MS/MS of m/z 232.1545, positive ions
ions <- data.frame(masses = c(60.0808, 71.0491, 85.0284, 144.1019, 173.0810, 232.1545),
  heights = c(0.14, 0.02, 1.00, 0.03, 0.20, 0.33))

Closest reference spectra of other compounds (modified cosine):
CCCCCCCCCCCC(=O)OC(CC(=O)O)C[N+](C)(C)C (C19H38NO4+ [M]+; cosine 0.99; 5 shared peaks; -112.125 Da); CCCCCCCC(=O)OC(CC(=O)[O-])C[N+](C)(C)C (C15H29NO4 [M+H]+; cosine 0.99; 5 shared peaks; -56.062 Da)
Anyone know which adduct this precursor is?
[M]+
Formula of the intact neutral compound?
C11H22NO4+
Which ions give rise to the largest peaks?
173.0810 C8H13O4+, 85.0284 C4H5O2+, 60.0808 C3H10N+
Structural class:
Fatty Acyls / Fatty acid esters
What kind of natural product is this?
Fatty acids > Fatty esters > Fatty acyl carnitines
Top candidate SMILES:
CCCC(=O)OC(CC(=O)O)C[N+](C)(C)C
Name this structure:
O-Butanoylcarnitine
Detected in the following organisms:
Homo sapiens, Caenorhabditis elegans
Which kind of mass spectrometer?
Orbitrap ID-X
Which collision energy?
20% (normalized)
